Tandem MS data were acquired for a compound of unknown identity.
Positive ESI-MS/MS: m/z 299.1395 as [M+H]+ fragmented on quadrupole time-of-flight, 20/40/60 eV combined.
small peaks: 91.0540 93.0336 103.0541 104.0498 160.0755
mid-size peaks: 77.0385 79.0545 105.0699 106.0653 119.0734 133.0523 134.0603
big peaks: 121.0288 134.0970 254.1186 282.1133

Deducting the [M+H]+ adduct from the precursor gives 299.1395 - 1.0073 = 298.1322 Da.
34 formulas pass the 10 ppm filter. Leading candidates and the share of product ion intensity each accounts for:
C10H18N8OS -0.7 ppm, 89%
C17H18N2O3 +1.6 ppm, 100%
C14H19FN2O4 -2.2 ppm, 100%
C12H19ClN6O +4.5 ppm, 100%
Parsimony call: C17H18N2O3 (+1.6 ppm, RDBE 10) beats C14H19FN2O4, which covers the fragments equally but needs more heteroatom kinds.
Product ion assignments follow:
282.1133 C17H16NO3+, loss of ammonia (H3N)
254.1186 C16H16NO2+, loss of formamide (or NH3 + CO) (CH3NO)
134.0970 C9H12N+, loss of C8H7NO3
134.0603 C8H8NO+, loss of C9H11NO2
121.0288 C7H5O2+, loss of C10H14N2O
119.0734 C8H9N+, loss of C9H10NO3
106.0653 C7H8N+, loss of C10H11NO3
Formula C17H18N2O3 - structure CCc1cccc(NC(=O)COc2ccccc2C(N)=O)c1.
